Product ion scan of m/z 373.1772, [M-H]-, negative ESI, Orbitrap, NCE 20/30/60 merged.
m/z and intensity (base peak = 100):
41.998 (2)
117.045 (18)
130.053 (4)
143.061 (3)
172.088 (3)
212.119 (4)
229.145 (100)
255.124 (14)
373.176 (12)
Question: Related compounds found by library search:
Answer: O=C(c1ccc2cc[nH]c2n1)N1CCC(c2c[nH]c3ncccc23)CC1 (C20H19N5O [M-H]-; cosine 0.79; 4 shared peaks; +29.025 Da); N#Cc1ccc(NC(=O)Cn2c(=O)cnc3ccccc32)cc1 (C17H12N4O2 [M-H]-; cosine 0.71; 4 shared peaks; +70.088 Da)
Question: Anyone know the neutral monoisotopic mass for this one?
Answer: 374.1855
Question: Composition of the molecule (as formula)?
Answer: C21H22N6O
Question: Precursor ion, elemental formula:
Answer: C21H21N6O-
Question: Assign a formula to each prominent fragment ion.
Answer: 255.124 C14H15N4O-, 229.145 C13H17N4-, 212.119 C13H14N3-, 172.088 C10H10N3-, 130.053 C8H6N2-, 117.045 C7H5N2-
Question: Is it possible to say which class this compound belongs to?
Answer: N-phenylureas
Question: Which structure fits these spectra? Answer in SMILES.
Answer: c1cc(C#N)ccc1NC(=O)NC1CCN(C)C(c2nc3ccccc3[nH]2)C1
Question: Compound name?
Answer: Glasdegib
